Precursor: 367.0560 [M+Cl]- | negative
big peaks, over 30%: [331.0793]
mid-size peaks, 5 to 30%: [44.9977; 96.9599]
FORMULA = C13H20N2O4S2
FRAGMENTS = 331.0793 C13H19N2O4S2-; 96.9599 HO4S-
SMILES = Cc1cc(S(N)(=O)=O)sc1C(=O)N(C)CC1CCCOC1
INSTRUMENT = Orbitrap ID-X
COLLISION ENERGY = NCE 15
